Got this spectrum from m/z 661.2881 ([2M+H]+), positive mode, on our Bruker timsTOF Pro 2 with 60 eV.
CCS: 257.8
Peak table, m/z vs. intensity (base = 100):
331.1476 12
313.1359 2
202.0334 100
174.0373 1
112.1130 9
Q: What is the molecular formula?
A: C18H22N2O2S
Q: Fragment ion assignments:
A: 331.1476 C18H23N2O2S+; 202.0334 C11H8NOS+; 112.1130 C7H14N+
Q: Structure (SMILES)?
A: C1CCCC(CO)N(C(=O)c2ccc(-c3csc(C)n3)cc2)C1
Q: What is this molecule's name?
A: {1-[4-(2-methyl-1,3-thiazol-4-yl)benzoyl]azepan-2-yl}methanol
